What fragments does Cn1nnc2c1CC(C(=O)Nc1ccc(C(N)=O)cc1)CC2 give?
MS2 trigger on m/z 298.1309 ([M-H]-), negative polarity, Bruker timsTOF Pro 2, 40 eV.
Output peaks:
large (over 30%)	135.056 92.050
medium (5 to 30%)	298.130 229.099 189.068 117.046
small (up to 5%)	161.035
